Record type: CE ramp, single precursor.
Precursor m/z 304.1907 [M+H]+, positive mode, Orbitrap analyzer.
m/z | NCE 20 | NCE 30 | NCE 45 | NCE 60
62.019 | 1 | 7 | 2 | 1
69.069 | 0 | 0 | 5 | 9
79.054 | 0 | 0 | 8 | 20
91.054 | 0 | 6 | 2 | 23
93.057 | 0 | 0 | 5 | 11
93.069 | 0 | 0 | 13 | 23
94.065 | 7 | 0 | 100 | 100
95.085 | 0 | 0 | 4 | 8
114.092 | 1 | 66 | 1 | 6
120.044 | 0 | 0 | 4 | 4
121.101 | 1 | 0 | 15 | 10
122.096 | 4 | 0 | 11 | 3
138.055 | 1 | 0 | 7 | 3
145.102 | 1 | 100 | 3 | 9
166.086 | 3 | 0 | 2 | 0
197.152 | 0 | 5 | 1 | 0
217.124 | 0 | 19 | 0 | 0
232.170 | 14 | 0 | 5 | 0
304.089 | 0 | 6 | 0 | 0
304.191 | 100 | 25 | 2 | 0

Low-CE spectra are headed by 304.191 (C18H26NO3+); high-CE spectra are headed by 94.065 (C6H8N+).
FORMULA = C18H25NO3
SMILES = CCOC(=O)c1ccc(NC(=O)CCC2CCCCC2)cc1
